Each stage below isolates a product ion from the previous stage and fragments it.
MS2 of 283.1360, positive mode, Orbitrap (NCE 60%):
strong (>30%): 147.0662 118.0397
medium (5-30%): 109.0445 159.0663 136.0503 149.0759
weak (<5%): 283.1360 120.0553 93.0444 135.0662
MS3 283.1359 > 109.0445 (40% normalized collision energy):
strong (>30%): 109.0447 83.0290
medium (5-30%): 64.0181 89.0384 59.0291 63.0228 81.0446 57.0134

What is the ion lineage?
C16H16FN4+ -(C9H10N4)-> C7H6F+
Adduct	[M+H]+
Formula	C16H15FN4
Smiles	Fc1ccccc1C1CCN(c2ncnc3[nH]ccc23)C1
